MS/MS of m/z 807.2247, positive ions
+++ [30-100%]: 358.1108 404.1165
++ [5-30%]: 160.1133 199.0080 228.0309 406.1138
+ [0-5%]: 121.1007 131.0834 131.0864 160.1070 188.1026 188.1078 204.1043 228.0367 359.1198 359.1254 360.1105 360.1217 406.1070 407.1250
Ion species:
[2M+H]+
MolecularFormula:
C20H21NO6S
Composition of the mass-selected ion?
C40H43N2O12S2+
Major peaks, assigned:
404.1165 C20H22NO6S+; 358.1108 C19H20NO4S+; 228.0309 C9H10NO4S+
Present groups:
carboxylic acid, sulfonamide, benzene ring, piperidine
Best-matching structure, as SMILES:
O=C(O)C1(c2ccccc2)CCN(S(=O)(=O)c2ccc3c(c2)OCCO3)CC1
MS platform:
Bruker timsTOF Pro 2
CE:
40 eV
Collision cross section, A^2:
273.7
